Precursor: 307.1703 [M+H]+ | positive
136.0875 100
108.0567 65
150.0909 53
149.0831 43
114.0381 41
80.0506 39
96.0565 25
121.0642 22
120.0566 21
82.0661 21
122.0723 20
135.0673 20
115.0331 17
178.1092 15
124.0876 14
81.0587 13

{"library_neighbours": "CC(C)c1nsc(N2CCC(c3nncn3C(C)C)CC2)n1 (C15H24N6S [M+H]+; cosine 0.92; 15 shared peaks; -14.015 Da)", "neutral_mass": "306.1627", "formula": "C14H22N6S", "fragments": "150.0909 C7H10N4+, 136.0875 C7H10N3+, 108.0567 C5H6N3+", "smiles": "CCc1nsc(N2CCC(c3nncn3C(C)C)CC2)n1", "instrument": "Bruker timsTOF Pro 2", "collision_energy": "60 eV", "ccs": "170.0"}
